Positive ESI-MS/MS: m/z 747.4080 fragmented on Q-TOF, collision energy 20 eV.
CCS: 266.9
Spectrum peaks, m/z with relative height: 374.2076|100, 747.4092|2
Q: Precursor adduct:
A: [2M+H]+
Q: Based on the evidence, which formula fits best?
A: C20H27N3O4
Q: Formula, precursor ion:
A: C40H55N6O8+
Q: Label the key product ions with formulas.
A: 374.2076 C20H28N3O4+
